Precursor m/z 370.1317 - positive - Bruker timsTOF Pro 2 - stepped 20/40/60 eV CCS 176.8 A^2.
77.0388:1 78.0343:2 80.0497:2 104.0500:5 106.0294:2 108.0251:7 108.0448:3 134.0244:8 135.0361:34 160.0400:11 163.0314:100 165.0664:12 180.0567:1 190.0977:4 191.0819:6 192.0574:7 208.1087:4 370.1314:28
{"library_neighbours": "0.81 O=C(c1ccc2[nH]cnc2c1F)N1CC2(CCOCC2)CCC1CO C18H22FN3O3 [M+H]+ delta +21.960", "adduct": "[M+H]+", "neutral_mass": "369.1237", "formula": "C18H16FN5O3", "precursor_ion": "C18H17FN5O3+", "fragments": "192.0574 C9H7FN3O+; 163.0314 C8H4FN2O+; 135.0361 C7H4FN2+", "groups": "amide, benzene ring, pyrrolidine, imidazole, aryl fluoride", "smiles": "CNC(=O)c1ncoc1C1C2CC1N(C(=O)c1cc(F)cc3[nH]cnc13)C2"}
